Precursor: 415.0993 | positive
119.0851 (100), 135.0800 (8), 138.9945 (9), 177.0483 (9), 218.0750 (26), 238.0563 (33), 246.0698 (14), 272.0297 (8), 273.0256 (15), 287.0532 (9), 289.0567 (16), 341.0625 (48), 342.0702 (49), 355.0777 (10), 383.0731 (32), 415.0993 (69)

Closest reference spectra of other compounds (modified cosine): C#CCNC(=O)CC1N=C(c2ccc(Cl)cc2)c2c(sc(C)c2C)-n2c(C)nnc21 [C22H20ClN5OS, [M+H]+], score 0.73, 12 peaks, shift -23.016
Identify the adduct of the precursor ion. [M+H]+
Monoisotopic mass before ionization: 414.0917
Candidate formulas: C18H13ClF2N8 (+0.1 ppm), C20H19ClN4O2S (+0.7 ppm), C10H23Cl2F2N6O3P (+1.4 ppm), C16H9F3N10O (+1.8 ppm); 135 CHNOPSFCl formulas within 5 ppm
MolecularFormula: C20H19ClN4O2S
Main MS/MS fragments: 383.0731 C19H16ClN4OS+, 355.0777 C18H16ClN4S+, 341.0625 C17H14ClN4S+, 272.0297 C15H11ClNS+, 246.0698 C12H12N3OS+, 218.0750 C11H12N3S+, 177.0483 C9H9N2S+
What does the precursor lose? CH4O (methanol) to 383.0731
Class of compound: Organoheterocyclic compounds > Thienodiazepines
In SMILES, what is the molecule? COC(=O)CC1N=C(c2ccc(Cl)cc2)c2c(sc(C)c2C)-n2c(C)nnc21
Instrument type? Orbitrap ID-X
Collision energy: merged NCE 20/45/60
